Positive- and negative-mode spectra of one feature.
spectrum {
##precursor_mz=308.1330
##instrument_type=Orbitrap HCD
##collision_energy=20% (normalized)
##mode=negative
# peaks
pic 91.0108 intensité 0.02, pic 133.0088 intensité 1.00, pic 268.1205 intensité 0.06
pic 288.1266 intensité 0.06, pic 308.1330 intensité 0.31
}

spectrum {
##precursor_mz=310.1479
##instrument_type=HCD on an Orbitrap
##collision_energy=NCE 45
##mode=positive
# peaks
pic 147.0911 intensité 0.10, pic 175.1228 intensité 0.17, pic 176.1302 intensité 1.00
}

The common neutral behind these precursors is 309.1403 from 308.1330 as [M-H]-, 309.1406 from 310.1479 as [M+H]+.
FORMULA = C14H17F2N5O
FRAGMENTS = from the [M-H]- precursor, 288.1266 C14H15FN5O-; 268.1205 C14H14N5O-
SMILES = Cc1cc(CNc2nnc(C(F)F)o2)cc(N2CCCC2)n1
